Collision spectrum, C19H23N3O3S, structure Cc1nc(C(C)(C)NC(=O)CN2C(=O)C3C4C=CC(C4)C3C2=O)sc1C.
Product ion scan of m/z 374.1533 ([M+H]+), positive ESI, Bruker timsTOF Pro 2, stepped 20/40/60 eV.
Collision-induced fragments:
[(87.027, 5), (114.038, 2) C5H8NS+, (154.069, 100) C8H12NS+, (308.107, 10) C14H18N3O3S+, (374.154, 17) C19H24N3O3S+]
CCS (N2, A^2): 185.0
